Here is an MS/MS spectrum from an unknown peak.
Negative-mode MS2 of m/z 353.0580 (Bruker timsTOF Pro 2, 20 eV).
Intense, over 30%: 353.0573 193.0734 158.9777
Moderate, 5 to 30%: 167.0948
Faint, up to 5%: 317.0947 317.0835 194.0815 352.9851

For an [M-H]- ion, the uncharged species has mass 353.0580 + 1.0073 = 354.0653 Da.
Within 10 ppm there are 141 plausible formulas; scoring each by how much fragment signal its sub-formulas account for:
C12H19ClN2O6S +0.1 ppm, 98%
C15H16Cl2N4O2 +0.7 ppm, 98%
C8H16Cl2N10S -1.2 ppm, 98%
C15H24Cl2OS2 +2.0 ppm, 98%
While C15H16Cl2N4O2 and C8H16Cl2N10S explain an equal share of the peaks, the assignment goes to C15H16Cl2N4O2 (+0.7 ppm, RDBE 9).
Annotated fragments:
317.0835 C15H14ClN4O2-, loss of hydrogen chloride (ClH)
193.0734 C8H9N4O2-, loss of C7H6Cl2
167.0948 C7H11N4O-, loss of C8H4Cl2O
158.9777 C7H5Cl2-, loss of C8H10N4O2
Which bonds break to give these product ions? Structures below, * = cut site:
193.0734 *C(=O)NCC1CCC(c2ncn[nH]2)O1
167.0948 *NCC1CCC(c2ncn[nH]2)O1
158.9777 *Cc1c(Cl)cccc1Cl
All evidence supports C15H16Cl2N4O2 with the connectivity O=C(Cc1c(Cl)cccc1Cl)NCC1CCC(c2ncn[nH]2)O1.
